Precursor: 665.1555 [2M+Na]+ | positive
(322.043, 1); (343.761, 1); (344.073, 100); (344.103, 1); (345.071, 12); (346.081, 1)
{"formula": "C13H14F3NO5", "instrument": "Bruker timsTOF Pro 2", "collision_energy": "stepped 20/40/60 eV", "ccs": "231.9"}
